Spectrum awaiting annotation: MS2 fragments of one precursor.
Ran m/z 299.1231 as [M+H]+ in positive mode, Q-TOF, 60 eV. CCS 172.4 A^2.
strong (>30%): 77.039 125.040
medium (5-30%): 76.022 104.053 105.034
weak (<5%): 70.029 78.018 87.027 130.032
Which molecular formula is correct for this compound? C14H19FN2O2S. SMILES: CCOc1ccc(CNC(=O)N2CCSCC2)cc1F.
